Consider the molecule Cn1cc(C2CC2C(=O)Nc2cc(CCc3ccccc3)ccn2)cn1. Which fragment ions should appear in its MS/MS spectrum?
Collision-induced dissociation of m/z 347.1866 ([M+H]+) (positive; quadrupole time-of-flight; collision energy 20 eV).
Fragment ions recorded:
121.076,4% "C7H9N2+"
149.071,4% "C8H9N2O+"
199.124,17% "C13H15N2+"
237.139,9% "C16H17N2+"
265.134,94% "C17H17N2O+"
329.177,6% "C21H21N4+"
347.188,100% "C21H23N4O+"
Ion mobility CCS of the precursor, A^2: 192.8
